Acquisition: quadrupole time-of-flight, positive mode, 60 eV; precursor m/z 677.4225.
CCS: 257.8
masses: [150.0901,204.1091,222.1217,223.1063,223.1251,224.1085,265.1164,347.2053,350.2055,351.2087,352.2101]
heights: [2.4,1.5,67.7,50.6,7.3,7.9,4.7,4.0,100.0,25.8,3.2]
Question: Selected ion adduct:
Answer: [2M+Na]+
Question: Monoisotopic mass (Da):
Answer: 327.2158
Question: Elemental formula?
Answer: C16H29N3O4
Question: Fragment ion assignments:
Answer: 350.2055 C16H29N3NaO4+, 222.1217 C9H17N3NaO2+
Question: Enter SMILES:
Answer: CCC(CC)(CC(=O)O)NC(=O)C1CCN(C(=O)N(C)C)CC1
